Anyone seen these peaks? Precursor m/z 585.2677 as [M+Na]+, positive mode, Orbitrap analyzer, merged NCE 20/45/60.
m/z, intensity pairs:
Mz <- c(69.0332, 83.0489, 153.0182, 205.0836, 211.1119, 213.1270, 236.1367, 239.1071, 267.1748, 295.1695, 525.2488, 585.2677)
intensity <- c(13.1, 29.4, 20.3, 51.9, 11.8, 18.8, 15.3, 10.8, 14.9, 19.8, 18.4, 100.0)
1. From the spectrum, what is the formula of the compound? C30H42O10
2. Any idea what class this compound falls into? Prenol lipids / Diterpenoids
3. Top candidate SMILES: CCCC(=O)OC1C(C)CC2(OC(C)=O)C(=O)C3(C)C4CC(C)(C)C(OC(C)=O)C4C(=O)C3(C)C(OC(C)=O)C12
